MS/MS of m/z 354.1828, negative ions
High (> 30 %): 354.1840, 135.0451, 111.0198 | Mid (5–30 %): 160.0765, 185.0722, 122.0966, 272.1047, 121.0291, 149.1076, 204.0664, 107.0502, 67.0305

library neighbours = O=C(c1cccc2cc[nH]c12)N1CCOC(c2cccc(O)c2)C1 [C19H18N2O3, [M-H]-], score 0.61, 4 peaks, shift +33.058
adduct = [M-H]-
candidate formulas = C15H28F3N3OS (-1.2 ppm), C20H25N3O3 (+1.4 ppm), C16H29F3NO2P (+3.6 ppm), C12H30ClN7OS (-5.7 ppm), C25H25NO (-10.0 ppm); 44 CHNOPSFCl formulas within 10 ppm
formula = C20H25N3O3
fragments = 272.1047 C14H14N3O3-, 185.0722 C11H9N2O-, 160.0765 C10H10NO-, 135.0451 C8H7O2-, 122.0966 C8H12N-
smiles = O=C(c1ccn(C2CCCCC2)n1)N1CCOC(c2cccc(O)c2)C1
instrument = Bruker timsTOF Pro 2
collision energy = 40 eV
ccs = 183.6
